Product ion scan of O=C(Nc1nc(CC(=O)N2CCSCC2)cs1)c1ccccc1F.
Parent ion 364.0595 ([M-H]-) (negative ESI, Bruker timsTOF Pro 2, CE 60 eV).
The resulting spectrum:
weak, ≤ 5 %:
137.988 143.025 169.041
medium, 5–30 %:
75.024 95.030 115.029 173.017
strong, > 30 %:
163.031
CCS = 185.2
